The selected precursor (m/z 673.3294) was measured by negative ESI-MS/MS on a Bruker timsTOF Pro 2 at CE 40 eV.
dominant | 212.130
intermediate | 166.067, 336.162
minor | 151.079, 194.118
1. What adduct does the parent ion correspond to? [2M-H]-
2. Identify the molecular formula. C18H24FNO4
3. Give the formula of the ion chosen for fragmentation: C36H47F2N2O8-
4. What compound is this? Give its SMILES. C1c2ccc(F)cc2OCCN1C(=O)C(C)(CC(=O)O)CC(C)C
